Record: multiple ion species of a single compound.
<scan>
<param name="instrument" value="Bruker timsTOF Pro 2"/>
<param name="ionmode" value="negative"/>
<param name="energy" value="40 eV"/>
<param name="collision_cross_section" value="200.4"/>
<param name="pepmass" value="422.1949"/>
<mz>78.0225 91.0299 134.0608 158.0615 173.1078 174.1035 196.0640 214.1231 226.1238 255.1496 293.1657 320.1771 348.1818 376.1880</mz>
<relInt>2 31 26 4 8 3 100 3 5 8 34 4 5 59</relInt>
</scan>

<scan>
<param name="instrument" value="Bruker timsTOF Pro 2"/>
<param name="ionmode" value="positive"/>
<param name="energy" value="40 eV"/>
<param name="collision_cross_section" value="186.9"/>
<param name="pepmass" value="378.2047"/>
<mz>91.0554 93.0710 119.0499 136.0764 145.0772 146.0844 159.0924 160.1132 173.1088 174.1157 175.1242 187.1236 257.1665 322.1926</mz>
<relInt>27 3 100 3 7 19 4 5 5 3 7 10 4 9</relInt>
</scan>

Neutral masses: 377.1967 from 422.1949 as [M+HCOO]-, 377.1974 from 378.2047 as [M+H]+.
Question: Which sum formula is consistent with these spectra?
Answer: C20H23N7O
Question: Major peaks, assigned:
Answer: from the [M+H]+ precursor, 187.1236 C12H15N2+, 146.0844 C9H10N2+, 145.0772 C9H9N2+, 119.0499 C8H7O+, 91.0554 C7H7+
Question: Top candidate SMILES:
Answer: Cc1cccc(C(=O)NCC23CCCC2CN(c2ccc4nnnn4n2)C3)c1
